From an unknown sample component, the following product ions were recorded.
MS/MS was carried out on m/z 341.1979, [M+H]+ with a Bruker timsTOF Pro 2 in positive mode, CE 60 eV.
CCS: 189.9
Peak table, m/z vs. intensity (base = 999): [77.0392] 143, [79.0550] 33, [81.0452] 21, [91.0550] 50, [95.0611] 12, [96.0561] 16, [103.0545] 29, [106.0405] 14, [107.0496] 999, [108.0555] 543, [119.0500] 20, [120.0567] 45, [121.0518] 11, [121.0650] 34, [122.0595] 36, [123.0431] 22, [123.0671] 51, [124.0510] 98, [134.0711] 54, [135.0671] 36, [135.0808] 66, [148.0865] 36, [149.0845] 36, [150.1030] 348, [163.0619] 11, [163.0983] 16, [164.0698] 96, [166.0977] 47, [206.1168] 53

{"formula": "C19H24N4O2", "smiles": "CCOc1ccc(CCc2nc(-c3cn(C)nc3C(C)C)no2)cc1"}
